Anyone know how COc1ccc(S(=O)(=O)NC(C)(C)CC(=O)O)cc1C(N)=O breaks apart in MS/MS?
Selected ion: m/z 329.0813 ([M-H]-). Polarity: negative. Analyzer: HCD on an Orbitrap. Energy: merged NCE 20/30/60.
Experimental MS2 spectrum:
41.9981:36[CNO-] 63.9619:2[O2S-] 79.9807:11[H2NO2S-] 107.0373:26[C6H5NO-] 156.0121:19[C6H6NO2S-] 170.9991:19[C6H5NO3S-] 186.0225:46[C7H8NO3S-] 229.0282:100[C8H9N2O4S-] 269.0590:4[C11H13N2O4S-] 329.0808:30[C13H17N2O6S-]
